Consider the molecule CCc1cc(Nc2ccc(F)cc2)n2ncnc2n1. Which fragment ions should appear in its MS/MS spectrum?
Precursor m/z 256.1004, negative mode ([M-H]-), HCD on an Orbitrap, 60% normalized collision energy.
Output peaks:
41.014 40
65.014 20
66.009 100
83.036 49
107.036 16
110.041 15 C6H5FN-
120.057 11
134.041 21
135.036 14
214.078 28
240.069 15 C12H7FN5-
